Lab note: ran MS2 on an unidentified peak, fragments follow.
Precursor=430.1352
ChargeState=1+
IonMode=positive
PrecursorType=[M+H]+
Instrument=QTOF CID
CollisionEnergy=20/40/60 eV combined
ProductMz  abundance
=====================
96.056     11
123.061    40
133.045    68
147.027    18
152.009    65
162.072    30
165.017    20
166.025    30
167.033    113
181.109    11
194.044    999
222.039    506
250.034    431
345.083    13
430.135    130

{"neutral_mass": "429.1271", "precursor_ion": "C20H21FN5O3S+", "fragments": "250.034 C12H9FNO2S+, 222.039 C11H9FNOS+, 194.044 C10H9FNS+", "formula": "C20H20FN5O3S", "rdbe": "13", "groups": "amide; benzene ring; pyrazole; thiazole; aryl fluoride", "smiles": "Cc1sc(=O)n(CC(=O)Nc2cnn(CC(=O)NC3CC3)c2)c1-c1ccc(F)cc1"}
